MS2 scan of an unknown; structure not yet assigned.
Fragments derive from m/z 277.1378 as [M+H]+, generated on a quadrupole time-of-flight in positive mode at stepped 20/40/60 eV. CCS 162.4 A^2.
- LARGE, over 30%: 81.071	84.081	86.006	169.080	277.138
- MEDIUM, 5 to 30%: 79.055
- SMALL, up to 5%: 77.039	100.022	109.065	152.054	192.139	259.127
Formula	C15H20N2OS
Smiles	O=C(C1CC=CCC1)N1CCCCC1c1nccs1
